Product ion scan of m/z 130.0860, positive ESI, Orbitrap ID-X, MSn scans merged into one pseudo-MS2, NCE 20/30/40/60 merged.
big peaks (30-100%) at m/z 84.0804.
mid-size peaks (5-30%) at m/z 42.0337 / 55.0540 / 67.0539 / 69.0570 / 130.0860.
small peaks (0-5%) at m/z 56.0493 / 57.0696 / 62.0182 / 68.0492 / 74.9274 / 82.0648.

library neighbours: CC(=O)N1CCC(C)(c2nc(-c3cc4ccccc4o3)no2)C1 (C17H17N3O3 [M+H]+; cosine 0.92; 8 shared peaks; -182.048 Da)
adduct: [M+H]+
formula: C6H11NO2
fragments: 84.0804 C5H10N+, 69.0570 C4H7N+, 55.0540 C4H7+
diagnostic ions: 57.0696 = butyl cation
name: 3-methylpyrrolidine-2-carboxylic acid
smiles: CC1CCNC1C(=O)O
